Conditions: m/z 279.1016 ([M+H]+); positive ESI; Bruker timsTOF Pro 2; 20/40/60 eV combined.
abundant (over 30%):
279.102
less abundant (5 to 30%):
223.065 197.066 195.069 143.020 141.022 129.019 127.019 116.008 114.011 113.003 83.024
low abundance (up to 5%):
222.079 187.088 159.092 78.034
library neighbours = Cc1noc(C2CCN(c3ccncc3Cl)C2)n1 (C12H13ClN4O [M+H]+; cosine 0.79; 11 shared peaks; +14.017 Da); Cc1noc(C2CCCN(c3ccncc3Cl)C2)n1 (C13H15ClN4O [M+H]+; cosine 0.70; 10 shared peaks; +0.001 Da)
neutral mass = 278.0934
candidate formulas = C10H16ClFN4O2 (-0.9 ppm), C6H14F4N6S (+2.3 ppm), C13H15ClN4O (+3.2 ppm), C7H16F2N2O7 (+6.4 ppm), C14H10N6O (+9.8 ppm); 34 CHNOPSFCl formulas within 10 ppm
formula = C13H15ClN4O
precursor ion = C13H16ClN4O+
rdbe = 8
smiles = Cc1noc(C2CCN(c3ccncc3Cl)CC2)n1
